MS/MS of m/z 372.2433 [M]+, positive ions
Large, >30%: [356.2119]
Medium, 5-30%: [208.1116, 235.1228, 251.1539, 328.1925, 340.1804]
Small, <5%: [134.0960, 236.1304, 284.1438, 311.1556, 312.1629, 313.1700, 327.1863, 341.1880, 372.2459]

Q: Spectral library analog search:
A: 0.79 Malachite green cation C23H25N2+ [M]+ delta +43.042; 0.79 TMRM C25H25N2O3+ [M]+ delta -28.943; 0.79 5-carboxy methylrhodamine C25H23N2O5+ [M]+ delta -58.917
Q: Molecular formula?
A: C25H30N3+
Q: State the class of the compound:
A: Benzene and substituted derivatives / Diphenylmethanes
Q: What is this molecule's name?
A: Gentian violet cation
Q: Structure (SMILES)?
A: CN(C)c1ccc(C(=C2C=CC(=[N+](C)C)C=C2)c2ccc(N(C)C)cc2)cc1
Q: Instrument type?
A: Orbitrap ID-X
Q: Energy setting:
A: NCE 75%
